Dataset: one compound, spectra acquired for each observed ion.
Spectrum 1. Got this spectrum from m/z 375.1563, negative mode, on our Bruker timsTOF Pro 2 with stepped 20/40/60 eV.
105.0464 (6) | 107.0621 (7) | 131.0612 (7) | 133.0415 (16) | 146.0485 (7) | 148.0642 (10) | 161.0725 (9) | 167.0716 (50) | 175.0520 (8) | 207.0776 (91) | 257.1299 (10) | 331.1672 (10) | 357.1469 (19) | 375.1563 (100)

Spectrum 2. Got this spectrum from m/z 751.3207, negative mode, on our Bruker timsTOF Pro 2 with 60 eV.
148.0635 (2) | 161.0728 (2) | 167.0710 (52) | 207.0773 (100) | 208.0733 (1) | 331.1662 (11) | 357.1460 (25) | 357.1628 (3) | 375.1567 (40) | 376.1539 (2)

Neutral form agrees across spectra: 376.1636 from 375.1563 as [M-H]-, 376.1640 from 751.3207 as [2M-H]-.
Chemical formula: C19H24N2O6
Peak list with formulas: from the [2M-H]- precursor, 375.1567 C19H23N2O6-, 357.1460 C19H21N2O5-, 331.1662 C18H23N2O4-, 207.0773 C10H11N2O3-, 167.0710 C9H11O3-
What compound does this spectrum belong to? 1-({[3-methoxy-4-(2-oxo-1,3-oxazolidin-3-yl)phenyl]carbamoyl}methyl)cyclohexane-1-carboxylic acid
Suggested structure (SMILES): COc1cc(NC(=O)CC2(C(=O)O)CCCCC2)ccc1N1CCOC1=O
